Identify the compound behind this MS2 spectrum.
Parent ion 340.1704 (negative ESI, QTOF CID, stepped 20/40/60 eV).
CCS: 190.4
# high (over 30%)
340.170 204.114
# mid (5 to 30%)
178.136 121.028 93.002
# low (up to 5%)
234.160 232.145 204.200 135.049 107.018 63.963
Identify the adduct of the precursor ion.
[M-H]-
Neutral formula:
C16H27N3O3S
In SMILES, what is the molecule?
CC(C)S(=O)(=O)C(C)C(=O)Nc1cc(CC2CCCCC2)n[nH]1
Identify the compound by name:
N-[3-(cyclohexylmethyl)-1H-pyrazol-5-yl]-2-(propane-2-sulfonyl)propanamide
